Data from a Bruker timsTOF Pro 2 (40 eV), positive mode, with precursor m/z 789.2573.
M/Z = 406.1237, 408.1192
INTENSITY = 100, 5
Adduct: [2M+Na]+
Formula: C17H25N3O3S2
